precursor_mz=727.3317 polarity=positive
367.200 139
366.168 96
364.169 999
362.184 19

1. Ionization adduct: [2M+H]+
2. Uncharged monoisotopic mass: 363.1617
3. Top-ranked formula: C18H25N3O3S
4. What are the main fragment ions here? 364.169 C18H26N3O3S+
5. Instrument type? Bruker timsTOF Pro 2
6. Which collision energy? 20 eV
7. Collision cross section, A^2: 261.8
